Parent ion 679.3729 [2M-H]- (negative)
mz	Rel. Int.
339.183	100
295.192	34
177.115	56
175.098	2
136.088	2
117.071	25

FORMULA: C19H24N4O2
FRAGMENTS: 339.183 C19H23N4O2-, 295.192 C18H23N4-, 177.115 C9H13N4-, 117.071 C9H9-
SMILES: O=C(O)C1(c2ccccc2)CCN(Cc2nnc3n2CCCCC3)C1
INSTRUMENT: Bruker timsTOF Pro 2
COLLISION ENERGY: 20/40/60 eV combined
CCS: 257.4
